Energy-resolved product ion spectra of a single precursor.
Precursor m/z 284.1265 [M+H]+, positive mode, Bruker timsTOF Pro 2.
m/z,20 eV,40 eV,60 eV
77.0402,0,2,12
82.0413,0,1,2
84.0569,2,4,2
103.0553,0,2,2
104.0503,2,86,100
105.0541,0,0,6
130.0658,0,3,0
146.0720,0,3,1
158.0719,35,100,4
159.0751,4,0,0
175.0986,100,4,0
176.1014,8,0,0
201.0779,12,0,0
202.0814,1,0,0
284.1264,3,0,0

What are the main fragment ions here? 201.0779 C10H9N4O+, 175.0986 C9H11N4+, 158.0719 C9H8N3+, 77.0402 C6H5+
What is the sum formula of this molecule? C13H13N7O
Top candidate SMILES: O=C(NCc1nc(-c2ccccc2)n[nH]1)Nc1cn[nH]c1
